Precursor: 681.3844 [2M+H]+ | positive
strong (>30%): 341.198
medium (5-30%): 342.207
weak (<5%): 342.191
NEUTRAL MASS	340.1899
FORMULA	C19H24N4O2
FRAGMENTS	341.198 C19H25N4O2+
INSTRUMENT	Bruker timsTOF Pro 2
COLLISION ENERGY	20 eV
CCS	270.2
